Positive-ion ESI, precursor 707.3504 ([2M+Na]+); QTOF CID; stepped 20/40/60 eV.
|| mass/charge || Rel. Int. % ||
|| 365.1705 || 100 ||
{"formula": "C17H22N6O2"}
